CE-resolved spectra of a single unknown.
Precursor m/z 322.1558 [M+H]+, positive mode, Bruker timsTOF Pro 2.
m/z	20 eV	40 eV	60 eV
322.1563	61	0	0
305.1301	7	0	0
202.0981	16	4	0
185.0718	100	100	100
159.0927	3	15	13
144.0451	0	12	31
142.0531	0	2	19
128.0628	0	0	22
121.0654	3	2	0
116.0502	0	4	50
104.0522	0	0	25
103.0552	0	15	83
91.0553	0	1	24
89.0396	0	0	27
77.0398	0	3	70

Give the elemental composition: C19H19N3O2
Connectivity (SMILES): n1c(C)c(C(=O)NC(CO)c2ccccc2)cn1-c1ccccc1
